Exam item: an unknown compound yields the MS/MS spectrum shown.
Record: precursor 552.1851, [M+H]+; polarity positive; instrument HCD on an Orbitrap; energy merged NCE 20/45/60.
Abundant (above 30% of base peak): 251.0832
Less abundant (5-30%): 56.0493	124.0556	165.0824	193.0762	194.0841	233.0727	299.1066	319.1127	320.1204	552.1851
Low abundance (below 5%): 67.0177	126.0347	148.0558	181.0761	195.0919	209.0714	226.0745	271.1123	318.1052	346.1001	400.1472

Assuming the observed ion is [M+H]+, M is 552.1851 - 1.0073 = 551.1778 Da.
Mass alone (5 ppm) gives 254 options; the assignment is C31H23F2N5O3, error +1.7 ppm, RDBE 22.
How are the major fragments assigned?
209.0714 C13H9N2O+, loss of C18H15F2N3O2
193.0762 C13H9N2+, loss of C18H15F2N3O3
165.0824 C9H10FN2+, loss of C22H14FN3O3
Substructure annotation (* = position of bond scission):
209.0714 *Oc1ccnc2[nH]cc(-c3ccccc3)c12
193.0762 *c1ccnc2[nH]cc(-c3ccccc3)c12
Solution: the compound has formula C31H23F2N5O3 and SMILES Cc1c(C(=O)Nc2ccc(Oc3ccnc4[nH]cc(-c5ccccc5)c34)c(F)c2)c(=O)n(-c2ccc(F)cc2)n1C.
